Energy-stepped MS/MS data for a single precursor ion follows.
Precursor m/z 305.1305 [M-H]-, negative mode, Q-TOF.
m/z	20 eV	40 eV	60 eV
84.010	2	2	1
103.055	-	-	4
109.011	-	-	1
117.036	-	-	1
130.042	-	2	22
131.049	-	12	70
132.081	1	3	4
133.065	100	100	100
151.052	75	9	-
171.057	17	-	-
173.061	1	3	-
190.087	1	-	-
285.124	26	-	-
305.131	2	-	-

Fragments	285.124 C16H17N2O3-; 171.057 C7H8FN2O2-; 151.052 C7H7N2O2-; 133.065 C9H9O-; 131.049 C9H7O-; 130.042 C9H6O-
Formula	C16H19FN2O3
Smiles	C1C(F)CN(C(=O)COc2ccc3c(c2)CCC3)C1C(N)=O
